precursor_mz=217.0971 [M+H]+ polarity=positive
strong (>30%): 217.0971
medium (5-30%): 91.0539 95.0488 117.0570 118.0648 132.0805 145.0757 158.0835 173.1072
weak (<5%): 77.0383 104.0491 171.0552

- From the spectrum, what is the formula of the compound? C12H12N2O2
- Losses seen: CO2 (carbon dioxide) to 173.1072
- Any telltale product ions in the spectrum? 77.0383 = phenyl
- Degree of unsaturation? 8
- Proposed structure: CCc1c(C(=O)O)cnn1-c1ccccc1
- Which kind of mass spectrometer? Orbitrap ID-X
- Energy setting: merged NCE 20/45/60
